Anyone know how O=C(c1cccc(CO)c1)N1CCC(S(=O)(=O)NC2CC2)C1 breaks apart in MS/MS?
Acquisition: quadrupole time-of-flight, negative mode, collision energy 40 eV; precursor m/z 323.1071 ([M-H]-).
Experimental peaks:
mz_values: [63.964, 64.971, 91.995, 105.035, 107.047, 107.050, 107.052, 108.055, 120.014, 120.046, 133.031, 150.055, 204.102]
intensity_values: [100.0, 19.6, 11.7, 3.2, 2.5, 5.0, 4.7, 3.6, 63.3, 5.1, 4.1, 24.7, 25.2]
label: ["O2S-", "HO2S-", "C2H4O2S-", "C7H5O-", null, "C7H7O-", null, null, "C3H6NO2S-", "C7H6NO-", "C5H9O2S-", "C8H8NO2-", "C12H14NO2-"]
